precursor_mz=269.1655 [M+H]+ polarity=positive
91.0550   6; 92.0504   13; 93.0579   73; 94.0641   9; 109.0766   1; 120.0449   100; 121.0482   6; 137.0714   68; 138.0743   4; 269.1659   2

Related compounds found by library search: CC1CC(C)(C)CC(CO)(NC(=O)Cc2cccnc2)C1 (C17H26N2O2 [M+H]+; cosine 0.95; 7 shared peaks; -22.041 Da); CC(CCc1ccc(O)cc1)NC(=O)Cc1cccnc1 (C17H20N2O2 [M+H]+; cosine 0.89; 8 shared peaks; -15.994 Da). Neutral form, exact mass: 268.1576. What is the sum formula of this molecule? C17H20N2O. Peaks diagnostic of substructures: 91.0550 = benzyl/tropylium. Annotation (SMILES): CC(C)(Cc1ccccc1)NC(=O)Cc1cccnc1. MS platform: Bruker timsTOF Pro 2. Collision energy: 40 eV. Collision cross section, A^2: 169.6.
